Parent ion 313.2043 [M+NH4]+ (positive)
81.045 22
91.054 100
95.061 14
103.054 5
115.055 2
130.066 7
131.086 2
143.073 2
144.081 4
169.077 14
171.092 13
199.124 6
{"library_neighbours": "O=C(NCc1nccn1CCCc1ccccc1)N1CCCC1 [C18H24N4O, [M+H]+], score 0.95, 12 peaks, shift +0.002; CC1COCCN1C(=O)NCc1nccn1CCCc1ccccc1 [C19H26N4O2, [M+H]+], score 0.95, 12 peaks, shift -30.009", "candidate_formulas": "C12H23F2N3O3 (-0.9 ppm), C16H26NO2P (+1.2 ppm), C15H22FN3O2 (+2.9 ppm), C15H25N3OS (-4.6 ppm), C12H26FN3O2S (-8.5 ppm); 14 CHNOPSFCl formulas within 10 ppm", "formula": "C15H22FN3O2", "precursor_ion": "C15H26FN4O2+", "diagnostic_ions": "91.054 = benzyl/tropylium", "groups": "amide, imide, secondary amine, urea, benzene ring, aryl fluoride", "smiles": "CNC(=O)NC(=O)CNC(Cc1ccc(F)cc1)C(C)C", "instrument": "Bruker timsTOF Pro 2", "collision_energy": "60 eV", "ccs": "175.8"}
